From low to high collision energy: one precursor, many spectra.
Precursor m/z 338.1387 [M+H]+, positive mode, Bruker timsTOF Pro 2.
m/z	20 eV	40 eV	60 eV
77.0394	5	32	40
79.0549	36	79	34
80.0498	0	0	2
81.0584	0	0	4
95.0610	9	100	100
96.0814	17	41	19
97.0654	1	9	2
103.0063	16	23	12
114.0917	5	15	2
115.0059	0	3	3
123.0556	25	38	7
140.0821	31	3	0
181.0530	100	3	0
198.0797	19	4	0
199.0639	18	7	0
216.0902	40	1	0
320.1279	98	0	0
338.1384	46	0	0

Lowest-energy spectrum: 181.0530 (C9H10ClN2+) on top. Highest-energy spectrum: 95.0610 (C5H7N2+) on top.
formula	C15H20ClN5O2
smiles	Cc1cc(CC(=O)NC2CC(Cn3cc(Cl)cn3)CC2O)n[nH]1
